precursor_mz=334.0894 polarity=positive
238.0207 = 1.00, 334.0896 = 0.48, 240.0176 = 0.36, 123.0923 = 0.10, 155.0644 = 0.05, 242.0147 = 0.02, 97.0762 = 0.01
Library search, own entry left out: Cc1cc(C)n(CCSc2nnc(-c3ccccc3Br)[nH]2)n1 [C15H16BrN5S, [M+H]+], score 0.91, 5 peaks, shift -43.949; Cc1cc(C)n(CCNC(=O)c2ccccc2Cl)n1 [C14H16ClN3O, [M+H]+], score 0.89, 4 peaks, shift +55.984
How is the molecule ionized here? [M+H]+
Neutral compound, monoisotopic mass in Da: 333.0815
Chemical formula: C15H16ClN5S
What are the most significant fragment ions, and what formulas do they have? 238.0207 C10H9ClN3S+, 155.0644 C7H11N2S+, 123.0923 C7H11N2+
m/z 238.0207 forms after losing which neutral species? C5H8N2
Detected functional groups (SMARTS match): thioether; benzene ring; pyrazole; aryl chloride
Please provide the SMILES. Cc1cc(C)n(CCSc2nnc(-c3ccc(Cl)cc3)[nH]2)n1
Instrument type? Bruker timsTOF Pro 2
Which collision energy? 20 eV
Collision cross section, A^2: 176.9
